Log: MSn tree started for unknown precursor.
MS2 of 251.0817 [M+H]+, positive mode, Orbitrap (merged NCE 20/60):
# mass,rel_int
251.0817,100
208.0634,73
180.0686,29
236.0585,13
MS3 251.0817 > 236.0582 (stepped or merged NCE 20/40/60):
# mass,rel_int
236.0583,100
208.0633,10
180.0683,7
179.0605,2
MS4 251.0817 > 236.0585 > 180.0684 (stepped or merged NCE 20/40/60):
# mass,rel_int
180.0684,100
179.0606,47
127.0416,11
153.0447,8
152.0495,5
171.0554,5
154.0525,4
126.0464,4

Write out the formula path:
C15H11N2O2+ -(CH3)-> C14H8N2O2+ -(C2O2)-> C12H8N2+
Which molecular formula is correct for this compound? C15H10N2O2
Origin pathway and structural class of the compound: Alkaloids / Tryptophan alkaloids / Carboline alkaloids
Assigned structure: COc1ccc2c3ccnc4ccc(=O)n(c2c1)c43
Compound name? 9-Methoxycanthin-6-one
